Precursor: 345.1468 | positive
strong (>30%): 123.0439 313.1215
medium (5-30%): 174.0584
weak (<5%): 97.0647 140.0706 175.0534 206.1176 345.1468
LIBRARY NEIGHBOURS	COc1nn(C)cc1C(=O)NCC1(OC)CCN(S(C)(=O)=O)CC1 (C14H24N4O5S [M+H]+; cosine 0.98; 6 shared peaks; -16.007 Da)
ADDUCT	[M+H]+
FORMULA	C15H24N2O5S
SMILES	C1(CNC(=O)c2cc(C)oc2C)(OC)CCN(S(C)(=O)=O)CC1
INSTRUMENT	Orbitrap ID-X
COLLISION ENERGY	NCE 20
